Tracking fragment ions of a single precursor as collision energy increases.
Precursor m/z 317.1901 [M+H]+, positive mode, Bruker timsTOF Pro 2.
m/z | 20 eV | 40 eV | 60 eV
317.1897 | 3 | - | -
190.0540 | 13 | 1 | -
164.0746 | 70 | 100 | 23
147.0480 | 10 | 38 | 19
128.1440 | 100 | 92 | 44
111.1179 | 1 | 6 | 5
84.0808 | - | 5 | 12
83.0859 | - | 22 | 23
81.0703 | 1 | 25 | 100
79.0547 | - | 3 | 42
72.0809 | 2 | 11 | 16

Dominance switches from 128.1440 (C8H18N+) to 81.0703 (C6H9+) across the collision energy range.
Fragment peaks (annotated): 190.0540 C7H12NO3S+; 164.0746 C6H14NO2S+; 147.0480 C6H11O2S+; 128.1440 C8H18N+; 84.0808 C5H10N+; 83.0859 C6H11+; 81.0703 C6H9+; 79.0547 C6H7+
Molecular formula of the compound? C15H28N2O3S
Report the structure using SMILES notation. O=S1(=O)CC(NC(=O)NC2CC2CC(C)(C)C)CCC1C
